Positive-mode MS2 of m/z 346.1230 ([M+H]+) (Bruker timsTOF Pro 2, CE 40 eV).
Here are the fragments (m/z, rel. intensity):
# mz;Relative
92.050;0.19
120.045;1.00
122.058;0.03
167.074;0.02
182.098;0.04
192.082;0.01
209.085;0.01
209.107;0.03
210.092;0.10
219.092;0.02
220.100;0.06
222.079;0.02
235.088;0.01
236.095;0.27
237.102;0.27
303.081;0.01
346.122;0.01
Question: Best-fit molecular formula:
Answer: C17H19N3O3S
Question: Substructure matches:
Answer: amide, sulfonamide, benzene ring, pyridine
Question: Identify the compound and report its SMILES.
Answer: Cc1ccc(C(=O)N2CCc3ccc(S(=O)(=O)N(C)C)cc32)cn1
